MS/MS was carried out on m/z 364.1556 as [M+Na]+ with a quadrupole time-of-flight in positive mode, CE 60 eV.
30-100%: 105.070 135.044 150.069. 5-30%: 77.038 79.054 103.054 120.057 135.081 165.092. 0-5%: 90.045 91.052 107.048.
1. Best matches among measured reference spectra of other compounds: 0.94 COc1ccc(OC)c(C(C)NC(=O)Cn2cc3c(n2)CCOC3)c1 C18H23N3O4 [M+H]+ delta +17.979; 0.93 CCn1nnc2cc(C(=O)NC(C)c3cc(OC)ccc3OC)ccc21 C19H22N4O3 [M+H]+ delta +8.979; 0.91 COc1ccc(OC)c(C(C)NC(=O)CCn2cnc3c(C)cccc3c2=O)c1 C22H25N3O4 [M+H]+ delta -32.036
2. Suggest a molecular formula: C17H27NO4S
3. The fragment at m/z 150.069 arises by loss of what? C8H17NNaO2S
4. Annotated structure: COc1ccc(OC)c(C(C)NS(=O)(=O)CC2CCCCC2)c1
